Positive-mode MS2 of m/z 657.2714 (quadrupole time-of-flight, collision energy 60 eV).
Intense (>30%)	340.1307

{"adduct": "[2M+Na]+", "formula": "C13H23N3O4S", "precursor_ion": "C26H46N6NaO8S2+"}
